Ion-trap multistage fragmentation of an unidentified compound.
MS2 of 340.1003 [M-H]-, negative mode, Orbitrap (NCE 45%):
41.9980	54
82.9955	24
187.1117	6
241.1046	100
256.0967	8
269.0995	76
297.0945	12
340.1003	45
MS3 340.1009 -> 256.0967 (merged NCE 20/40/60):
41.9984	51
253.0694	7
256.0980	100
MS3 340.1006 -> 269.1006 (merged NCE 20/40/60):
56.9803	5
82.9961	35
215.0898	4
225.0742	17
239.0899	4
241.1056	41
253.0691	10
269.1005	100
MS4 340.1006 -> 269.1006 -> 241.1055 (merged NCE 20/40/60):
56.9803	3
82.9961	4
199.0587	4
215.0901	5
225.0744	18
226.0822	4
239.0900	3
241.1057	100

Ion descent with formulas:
C19H18NO3S- -(C4H4S)-> C15H14NO3-
C19H18NO3S- -(C2HNO2)-> C17H17OS- -(CO)-> C16H17S-
1. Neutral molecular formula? C19H19NO3S
2. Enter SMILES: CC(C)(C)c1ccc(C2NC(=O)C(O)=C2C(=O)c2cccs2)cc1
